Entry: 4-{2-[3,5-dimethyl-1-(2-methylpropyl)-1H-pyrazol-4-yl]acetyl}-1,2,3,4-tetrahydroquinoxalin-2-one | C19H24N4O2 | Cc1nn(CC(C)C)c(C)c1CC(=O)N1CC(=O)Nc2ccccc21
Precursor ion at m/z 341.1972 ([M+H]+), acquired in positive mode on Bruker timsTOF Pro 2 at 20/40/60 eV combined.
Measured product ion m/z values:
m/z 68.050;0.03|109.076;0.90|121.077;0.05|137.071;0.09|149.072;0.03|165.139;0.27|285.134;0.09|341.198;1.00.
